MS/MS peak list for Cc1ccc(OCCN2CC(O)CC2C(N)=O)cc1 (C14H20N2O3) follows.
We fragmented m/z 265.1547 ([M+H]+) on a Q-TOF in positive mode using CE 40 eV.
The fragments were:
91.0548	31
94.0656	63
96.0813	100
107.0863	19
113.0839	21
135.0811	37
202.1236	39
220.1342	98
